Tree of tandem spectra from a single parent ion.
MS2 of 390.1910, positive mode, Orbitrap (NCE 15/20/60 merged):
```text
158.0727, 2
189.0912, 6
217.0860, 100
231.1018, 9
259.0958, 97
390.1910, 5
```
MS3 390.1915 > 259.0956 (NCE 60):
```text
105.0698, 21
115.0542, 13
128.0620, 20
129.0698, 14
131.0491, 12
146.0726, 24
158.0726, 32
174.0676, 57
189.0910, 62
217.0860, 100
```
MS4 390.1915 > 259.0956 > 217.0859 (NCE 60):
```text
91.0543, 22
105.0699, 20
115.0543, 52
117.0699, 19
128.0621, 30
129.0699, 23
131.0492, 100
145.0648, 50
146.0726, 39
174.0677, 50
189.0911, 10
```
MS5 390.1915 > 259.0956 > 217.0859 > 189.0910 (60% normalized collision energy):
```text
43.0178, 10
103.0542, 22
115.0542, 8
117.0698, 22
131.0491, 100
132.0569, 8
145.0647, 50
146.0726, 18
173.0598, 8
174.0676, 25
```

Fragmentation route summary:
C21H28NO6+ -(C6H13NO2)-> C15H15O4+ -(C2H2O)-> C13H13O3+ -(CO)-> C12H13O2+
Adduct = [M+H]+
Formula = C21H27NO6
Class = Organic acids and derivatives > Carboxylic acids and derivatives > Amino acids, peptides, and analogues
Smiles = COc1ccc2c(C)c(CCC(=O)NC(CC(C)C)C(=O)O)c(=O)oc2c1C
Name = EiM07-28543
